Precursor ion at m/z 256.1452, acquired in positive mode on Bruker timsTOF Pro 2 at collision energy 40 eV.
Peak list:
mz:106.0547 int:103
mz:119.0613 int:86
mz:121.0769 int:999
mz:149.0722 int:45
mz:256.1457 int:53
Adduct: [M+H]+
Formula: C15H17N3O
Smiles: CN(C(=O)C1CCn2ccnc2C1)c1ccccc1
